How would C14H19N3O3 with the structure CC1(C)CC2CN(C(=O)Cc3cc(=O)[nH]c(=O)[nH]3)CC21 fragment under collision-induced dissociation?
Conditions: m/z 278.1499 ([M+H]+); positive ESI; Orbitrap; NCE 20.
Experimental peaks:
107.0855  3
109.1011  10
126.1276  4
127.0502  3
152.1070  13
153.0295  3
235.1442  5
261.1233  7
278.1501  100
